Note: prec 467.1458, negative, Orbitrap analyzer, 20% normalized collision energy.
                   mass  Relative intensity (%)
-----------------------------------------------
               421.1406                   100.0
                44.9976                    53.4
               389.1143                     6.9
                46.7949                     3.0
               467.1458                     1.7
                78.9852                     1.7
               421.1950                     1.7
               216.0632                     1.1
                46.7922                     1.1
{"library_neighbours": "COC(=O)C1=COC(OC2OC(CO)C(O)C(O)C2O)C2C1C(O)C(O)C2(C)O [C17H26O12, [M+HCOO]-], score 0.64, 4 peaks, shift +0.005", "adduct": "[M+HCOO]-", "candidate_formulas": "C18H25F3N2O4S (-2.6 ppm), C17H28Cl2N4O4 (-2.8 ppm), C11H25F2N6O7P (-3.4 ppm), C21H27O7P (-4.4 ppm); 99 CHNOPSFCl formulas within 5 ppm", "formula": "C18H25F3N2O4S", "neutral_losses": "CH2O2 (formic acid from the adduct) to 421.1406", "smiles": "COC1(CNC(=O)CCc2ccc(C(F)(F)F)cc2)CCN(S(C)(=O)=O)CC1"}
